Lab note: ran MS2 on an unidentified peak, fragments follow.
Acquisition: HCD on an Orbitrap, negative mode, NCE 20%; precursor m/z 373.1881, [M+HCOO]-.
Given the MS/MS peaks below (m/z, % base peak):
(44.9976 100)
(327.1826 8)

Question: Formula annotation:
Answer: C18H24N4O2
Question: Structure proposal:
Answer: O=C(NCCCc1ccccc1)Nc1cnn(C2CCOCC2)c1
